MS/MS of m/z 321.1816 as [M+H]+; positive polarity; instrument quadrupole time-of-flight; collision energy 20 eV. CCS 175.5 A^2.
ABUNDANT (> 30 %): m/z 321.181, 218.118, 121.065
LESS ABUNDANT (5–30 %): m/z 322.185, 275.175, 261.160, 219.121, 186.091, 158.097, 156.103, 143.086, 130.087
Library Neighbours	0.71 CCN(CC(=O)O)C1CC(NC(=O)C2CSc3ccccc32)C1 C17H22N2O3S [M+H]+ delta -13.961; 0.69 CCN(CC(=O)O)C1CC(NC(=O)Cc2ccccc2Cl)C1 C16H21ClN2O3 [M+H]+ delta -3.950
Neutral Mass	320.1736
Formula	C17H24N2O4
Smiles	CCN(CC(=O)O)C1CC(NC(=O)C(OC)c2ccccc2)C1
